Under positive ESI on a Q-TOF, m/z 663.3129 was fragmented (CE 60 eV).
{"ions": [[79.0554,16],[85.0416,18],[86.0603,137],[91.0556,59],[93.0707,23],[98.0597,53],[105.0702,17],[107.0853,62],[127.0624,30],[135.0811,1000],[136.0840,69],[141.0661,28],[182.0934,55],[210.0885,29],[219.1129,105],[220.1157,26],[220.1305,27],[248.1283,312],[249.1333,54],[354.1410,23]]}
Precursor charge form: [2M+H]+. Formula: C17H21N3O4. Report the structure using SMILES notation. CCc1ccc(OCC(=O)N2CCOCC2c2nnc(C)o2)cc1.
